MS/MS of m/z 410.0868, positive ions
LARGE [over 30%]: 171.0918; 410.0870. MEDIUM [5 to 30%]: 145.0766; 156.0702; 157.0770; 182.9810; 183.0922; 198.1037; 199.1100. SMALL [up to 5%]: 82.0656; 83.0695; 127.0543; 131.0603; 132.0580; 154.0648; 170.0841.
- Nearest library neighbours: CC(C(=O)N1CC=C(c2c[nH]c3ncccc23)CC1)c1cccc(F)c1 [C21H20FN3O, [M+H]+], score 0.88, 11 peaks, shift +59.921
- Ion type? [M+H]+
- Calc. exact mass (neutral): 409.0790
- What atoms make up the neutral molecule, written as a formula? C21H20BrN3O
- Formula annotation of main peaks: 198.1037 C12H12N3+; 183.0922 C12H11N2+; 182.9810 C8H8Br+; 171.0918 C11H11N2+; 145.0766 C9H9N2+
- Structural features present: amide; benzene ring; pyridine; aryl bromide
- What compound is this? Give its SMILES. c1cnc2[nH]cc(C3=CCN(C(=O)C(C)c4cccc(Br)c4)CC3)c2c1
- Instrument: Bruker timsTOF Pro 2
- Collision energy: 40 eV
- CCS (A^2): 189.4
